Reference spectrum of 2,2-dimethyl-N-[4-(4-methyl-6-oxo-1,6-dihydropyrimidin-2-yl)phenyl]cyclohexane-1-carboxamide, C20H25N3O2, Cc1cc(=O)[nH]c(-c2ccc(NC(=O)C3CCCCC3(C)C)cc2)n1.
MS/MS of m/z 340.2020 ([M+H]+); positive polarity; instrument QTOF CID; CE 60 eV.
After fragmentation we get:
202.099 17 C11H12N3O+
119.061 100
105.070 5 C8H9+
92.050 12 C6H6N+
84.045 20 C4H6NO+
CCS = 196.1
